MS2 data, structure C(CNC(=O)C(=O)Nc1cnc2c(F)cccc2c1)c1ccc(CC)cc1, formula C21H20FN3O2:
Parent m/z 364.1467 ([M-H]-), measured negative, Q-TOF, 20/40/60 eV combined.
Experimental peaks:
134.0408 141
161.0520 999
293.1469 72
364.1477 556
CCS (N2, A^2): 197.7
